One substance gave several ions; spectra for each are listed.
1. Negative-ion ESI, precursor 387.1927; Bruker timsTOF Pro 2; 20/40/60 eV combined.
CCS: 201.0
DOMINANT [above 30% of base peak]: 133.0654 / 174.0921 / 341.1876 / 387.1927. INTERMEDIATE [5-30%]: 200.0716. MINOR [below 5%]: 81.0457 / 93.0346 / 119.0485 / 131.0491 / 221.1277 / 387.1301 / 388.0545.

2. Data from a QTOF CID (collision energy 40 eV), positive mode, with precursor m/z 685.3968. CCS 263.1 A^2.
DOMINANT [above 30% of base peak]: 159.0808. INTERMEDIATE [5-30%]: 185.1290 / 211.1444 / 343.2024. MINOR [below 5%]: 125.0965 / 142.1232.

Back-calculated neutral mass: 342.1945 from 387.1927 as [M+HCOO]-; 342.1948 from 685.3968 as [2M+H]+.
FORMULA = C20H26N2O3
FRAGMENTS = from the [M+HCOO]- precursor, 341.1876 C20H25N2O3-; 200.0716 C12H10NO2-; 174.0921 C11H12NO-; 133.0654 C9H9O-; 81.0457 C4H5N2-
SMILES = Cc1c(C(C)NC(=O)NC2CCCC3OCCC23)oc2ccccc12
NAME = 1-[(1S)-1-(3-methyl-1-benzofuran-2-yl)ethyl]-3-(octahydro-1-benzofuran-4-yl)urea
